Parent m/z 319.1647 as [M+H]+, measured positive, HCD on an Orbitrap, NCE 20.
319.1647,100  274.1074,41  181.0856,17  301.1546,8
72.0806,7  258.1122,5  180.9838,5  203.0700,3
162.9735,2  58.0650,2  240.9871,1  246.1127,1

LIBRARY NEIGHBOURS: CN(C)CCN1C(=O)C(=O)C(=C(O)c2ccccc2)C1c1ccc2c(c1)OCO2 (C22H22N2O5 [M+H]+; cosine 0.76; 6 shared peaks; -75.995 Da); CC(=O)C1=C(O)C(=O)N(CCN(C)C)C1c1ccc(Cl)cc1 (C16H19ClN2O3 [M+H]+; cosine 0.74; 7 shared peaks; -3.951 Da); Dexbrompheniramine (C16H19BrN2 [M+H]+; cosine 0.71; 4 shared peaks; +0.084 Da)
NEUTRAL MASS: 318.1580
CANDIDATE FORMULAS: C17H22N2O4 (-1.7 ppm), C8H24FN6O4P (-2.0 ppm), C10H22N8O2S (-3.8 ppm), C16H25F2O2P (+4.4 ppm); 18 CHNOPSFCl formulas within 5 ppm
FORMULA: C17H22N2O4
PRECURSOR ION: C17H23N2O4+
FRAGMENTS: 301.1546 C17H21N2O3+; 274.1074 C15H16NO4+; 258.1122 C15H16NO3+; 203.0700 C12H11O3+; 72.0806 C4H10N+
NAME: 4-acetyl-1-[2-(dimethylamino)ethyl]-3-hydroxy-5-(2-methoxyphenyl)-1,5-dihydro-2H-pyrrol-2-one
SMILES: CC(=O)C1=C(O)C(=O)N(CCN(C)C)C1c1ccccc1OC
